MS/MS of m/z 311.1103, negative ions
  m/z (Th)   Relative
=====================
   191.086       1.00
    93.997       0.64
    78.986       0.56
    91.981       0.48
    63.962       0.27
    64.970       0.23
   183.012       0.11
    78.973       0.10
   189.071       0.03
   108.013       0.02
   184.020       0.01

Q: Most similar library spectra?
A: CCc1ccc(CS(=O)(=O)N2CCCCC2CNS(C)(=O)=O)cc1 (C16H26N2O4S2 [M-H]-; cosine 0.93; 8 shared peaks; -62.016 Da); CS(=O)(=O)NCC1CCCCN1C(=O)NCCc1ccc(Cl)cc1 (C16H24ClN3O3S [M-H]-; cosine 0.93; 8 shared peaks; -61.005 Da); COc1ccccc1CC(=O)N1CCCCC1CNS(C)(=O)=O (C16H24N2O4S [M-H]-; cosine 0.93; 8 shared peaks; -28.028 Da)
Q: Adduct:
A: [M-H]-
Q: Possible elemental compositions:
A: C11H24N2O4S2 (-0.6 ppm), C7H12F4N10 (-2.2 ppm), C10H22FN4O2PS (-3.0 ppm), C17H14F2N4 (-3.4 ppm); 22 CHNOPSFCl formulas within 5 ppm
Q: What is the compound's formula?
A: C11H24N2O4S2
Q: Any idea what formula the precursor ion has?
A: C11H23N2O4S2-
Q: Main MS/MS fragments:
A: 191.086 C7H15N2O2S-, 93.997 CH4NO2S-, 91.981 CH2NO2S-, 78.986 CH3O2S-, 63.962 O2S-
Q: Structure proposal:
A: CCCCS(=O)(=O)N1CCCCC1CNS(C)(=O)=O
Q: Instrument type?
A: Orbitrap ID-X
Q: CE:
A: NCE 60
